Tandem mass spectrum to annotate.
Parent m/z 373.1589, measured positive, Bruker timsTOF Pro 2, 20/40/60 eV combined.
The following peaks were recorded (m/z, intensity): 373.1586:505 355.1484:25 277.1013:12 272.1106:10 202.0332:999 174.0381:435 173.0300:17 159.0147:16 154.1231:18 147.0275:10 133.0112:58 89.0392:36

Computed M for [M+H]+: 373.1589 - 1.0073 = 372.1516
Mass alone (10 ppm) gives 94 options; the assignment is C20H24N2O3S, error +2.3 ppm, RDBE 10.
Fragment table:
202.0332 C11H8NOS+, loss of C9H17NO2
174.0381 C10H8NS+, loss of C10H17NO3
89.0392 C7H5+, loss of C13H20N2O3S
Cleaved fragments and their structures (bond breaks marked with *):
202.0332 *C(=O)c1ccc(-c2csc(C)n2)cc1
174.0381 *c1ccc(-c2csc(C)n2)cc1
It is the C20H24N2O3S compound drawn as Cc1nc(-c2ccc(C(=O)N3CC(C)OC4(CCOCC4)C3)cc2)cs1.
